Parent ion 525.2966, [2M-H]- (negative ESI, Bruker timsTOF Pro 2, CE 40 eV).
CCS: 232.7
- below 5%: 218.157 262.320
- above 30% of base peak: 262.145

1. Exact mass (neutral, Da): 263.1521
2. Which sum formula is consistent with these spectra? C15H21NO3
3. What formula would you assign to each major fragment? 262.145 C15H20NO3-; 218.157 C14H20NO-
4. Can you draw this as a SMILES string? O=C(C1CC2CC2C1)N1CC2CCCC2(C(=O)O)C1
